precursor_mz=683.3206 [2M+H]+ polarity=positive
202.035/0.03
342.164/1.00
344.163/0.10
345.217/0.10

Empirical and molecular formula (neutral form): C19H23N3OS
Which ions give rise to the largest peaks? 342.164 C19H24N3OS+
Which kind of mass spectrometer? Bruker timsTOF Pro 2
CE: 40 eV
Collision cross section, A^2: 279.9
